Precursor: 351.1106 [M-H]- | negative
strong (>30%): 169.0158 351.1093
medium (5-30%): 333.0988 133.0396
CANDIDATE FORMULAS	C15H25FO4S2 (+0.1 ppm), C10H18ClFN8O3 (+1.2 ppm), C14H23F2N2O2PS (-2.0 ppm), C21H15F3N2 (-2.4 ppm), C17H21ClN2O4 (-3.1 ppm); 43 CHNOPSFCl formulas within 5 ppm
FORMULA	C17H21ClN2O4
NEUTRAL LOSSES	H2O (water) to 333.0988
GROUPS	carboxylic acid; amide; benzene ring; aryl chloride
SMILES	CC1(C(=O)O)CCC(C(=O)NNC(=O)c2ccccc2Cl)C1(C)C
INSTRUMENT	Orbitrap ID-X
COLLISION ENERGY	NCE 20
